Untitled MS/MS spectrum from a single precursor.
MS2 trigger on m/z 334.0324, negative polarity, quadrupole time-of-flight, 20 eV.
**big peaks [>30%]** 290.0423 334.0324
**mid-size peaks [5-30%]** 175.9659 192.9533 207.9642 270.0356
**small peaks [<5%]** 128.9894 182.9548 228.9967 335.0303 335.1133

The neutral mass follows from [M-H]- as 334.0324 + 1.0073 = 335.0397 Da.
10 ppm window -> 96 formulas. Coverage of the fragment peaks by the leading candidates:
C8H12F3N3O6S -0.6 ppm, 96%
C13H15ClFNO4S +0.7 ppm, 94%
C11H14FN3O4S2 -3.9 ppm, 96%
On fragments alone C13H15ClFNO4S and C8H12F3N3O6S are a draw. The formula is C13H15ClFNO4S (+0.7 ppm, RDBE 6).
Candidate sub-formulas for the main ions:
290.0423 C12H14ClFNO2S-, loss of carbon dioxide (CO2)
270.0356 C12H13ClNO2S-, loss of CHFO2
207.9642 C6H4ClFNO2S-, loss of C7H10O2
192.9533 C6H3ClFO2S-, loss of C7H11NO2
Candidate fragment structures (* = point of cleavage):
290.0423 *C1CCN(S(=O)(=O)c2cccc(Cl)c2F)C(C)C1
270.0356 *c1c(Cl)cccc1S(=O)(=O)N1CCC(*)CC1C
207.9642 *N(*)S(=O)(=O)c1cccc(Cl)c1F
192.9533 *S(=O)(=O)c1cccc(Cl)c1F
Annotation: CC1CC(C(=O)O)CCN1S(=O)(=O)c1cccc(Cl)c1F, C13H15ClFNO4S
Stereochemistry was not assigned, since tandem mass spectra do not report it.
